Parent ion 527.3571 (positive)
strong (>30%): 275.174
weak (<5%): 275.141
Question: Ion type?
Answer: [2M+Na]+
Question: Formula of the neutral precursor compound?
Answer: C14H24N2O2
Question: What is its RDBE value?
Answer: 4
Question: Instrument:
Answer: Bruker timsTOF Pro 2
Question: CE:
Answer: stepped 20/40/60 eV
Question: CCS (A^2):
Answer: 230.1
